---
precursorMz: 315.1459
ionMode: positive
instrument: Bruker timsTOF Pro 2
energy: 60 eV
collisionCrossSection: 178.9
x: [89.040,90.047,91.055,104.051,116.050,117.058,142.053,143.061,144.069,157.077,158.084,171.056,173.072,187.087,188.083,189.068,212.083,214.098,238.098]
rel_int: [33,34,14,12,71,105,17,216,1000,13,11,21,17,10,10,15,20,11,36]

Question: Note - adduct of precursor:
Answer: [M+H]+
Question: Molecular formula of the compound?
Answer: C16H18N4O3
Question: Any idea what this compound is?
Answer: (2S,4S)-1-[4-(1H-imidazol-1-yl)benzoyl]-4-methoxypyrrolidine-2-carboxamide
Question: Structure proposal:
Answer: COC1CC(C(N)=O)N(C(=O)c2ccc(-n3ccnc3)cc2)C1
